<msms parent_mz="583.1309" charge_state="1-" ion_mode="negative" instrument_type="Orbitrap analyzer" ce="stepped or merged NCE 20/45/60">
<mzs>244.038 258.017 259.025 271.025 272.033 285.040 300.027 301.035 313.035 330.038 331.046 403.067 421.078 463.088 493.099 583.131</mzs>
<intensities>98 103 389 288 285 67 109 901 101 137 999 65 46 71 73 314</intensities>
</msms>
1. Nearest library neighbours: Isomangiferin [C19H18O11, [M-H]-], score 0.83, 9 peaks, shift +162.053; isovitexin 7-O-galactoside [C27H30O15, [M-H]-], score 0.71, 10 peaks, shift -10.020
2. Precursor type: [M-H]-
3. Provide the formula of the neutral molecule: C25H28O16
4. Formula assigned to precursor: C25H27O16-
5. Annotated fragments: 331.046 C16H11O8-, 301.035 C15H9O7-, 272.033 C14H8O6-, 271.025 C14H7O6-, 259.025 C13H7O6-
6. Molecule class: Organoheterocyclic compounds > Benzopyrans
7. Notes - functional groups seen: phenol; alcohol; glycoside; benzene ring
8. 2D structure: O=c1c2cc(OC3OC(CO)C(O)C(O)C3O)c(O)cc2oc2cc(O)c(C3OC(CO)C(O)C(O)C3O)c(O)c12
9. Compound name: Neomangiferin
10. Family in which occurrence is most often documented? Gentianaceae
